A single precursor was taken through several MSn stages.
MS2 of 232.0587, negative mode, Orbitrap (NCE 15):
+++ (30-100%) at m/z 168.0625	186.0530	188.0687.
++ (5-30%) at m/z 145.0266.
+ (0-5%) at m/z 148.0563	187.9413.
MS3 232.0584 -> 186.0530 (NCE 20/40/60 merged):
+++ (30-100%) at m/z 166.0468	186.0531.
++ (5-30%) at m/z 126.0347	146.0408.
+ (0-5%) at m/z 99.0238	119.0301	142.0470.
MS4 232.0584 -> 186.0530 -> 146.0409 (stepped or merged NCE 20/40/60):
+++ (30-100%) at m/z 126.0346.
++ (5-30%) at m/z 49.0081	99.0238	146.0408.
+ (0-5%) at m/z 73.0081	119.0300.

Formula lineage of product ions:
C10H9F3NO2- -(CH2O2)-> C9H7F3N- -(F2H2)-> C9H5FN-
What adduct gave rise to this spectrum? [M-H]-
What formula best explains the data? C10H10F3NO2
Connectivity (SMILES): CNC(C(=O)O)c1ccc(C(F)(F)F)cc1
